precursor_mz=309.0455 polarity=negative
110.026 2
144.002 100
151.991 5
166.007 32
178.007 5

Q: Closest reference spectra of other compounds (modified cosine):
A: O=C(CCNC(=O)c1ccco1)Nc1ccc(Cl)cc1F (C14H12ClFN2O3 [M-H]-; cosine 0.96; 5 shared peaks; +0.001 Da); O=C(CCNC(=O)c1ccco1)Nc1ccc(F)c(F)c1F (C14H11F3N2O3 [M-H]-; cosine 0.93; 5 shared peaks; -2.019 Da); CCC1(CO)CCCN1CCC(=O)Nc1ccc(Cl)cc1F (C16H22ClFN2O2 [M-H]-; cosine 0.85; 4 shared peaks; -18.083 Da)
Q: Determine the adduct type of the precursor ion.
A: [M-H]-
Q: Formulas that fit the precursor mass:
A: C11H13ClF2N2O4 (-1.3 ppm), C14H12ClFN2O3 (+2.3 ppm), C22H11Cl (-6.9 ppm), C10H16FN2O4PS (-8.0 ppm); 83 CHNOPSFCl formulas within 10 ppm
Q: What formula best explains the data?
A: C14H12ClFN2O3
Q: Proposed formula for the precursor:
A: C14H11ClFN2O3-
Q: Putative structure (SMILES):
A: O=C(CCNC(=O)c1ccco1)Nc1cccc(Cl)c1F
Q: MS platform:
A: Bruker timsTOF Pro 2
Q: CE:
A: 40 eV
Q: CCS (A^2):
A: 166.9
